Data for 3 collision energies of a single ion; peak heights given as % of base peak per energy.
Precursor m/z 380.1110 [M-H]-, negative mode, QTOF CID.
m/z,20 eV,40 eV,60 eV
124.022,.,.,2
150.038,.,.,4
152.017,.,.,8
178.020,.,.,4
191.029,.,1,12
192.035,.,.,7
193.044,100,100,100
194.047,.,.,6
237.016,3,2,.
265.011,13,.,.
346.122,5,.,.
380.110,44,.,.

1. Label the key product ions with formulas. 265.011 C11H9N2O2S2-, 193.044 C9H9N2OS-, 191.029 C9H7N2OS-
2. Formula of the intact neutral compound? C17H23N3O3S2
3. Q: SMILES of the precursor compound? c12c(C)c(C)sc1nc(CSCC(=O)N1CC(C)OC(C)C1)[nH]c2=O
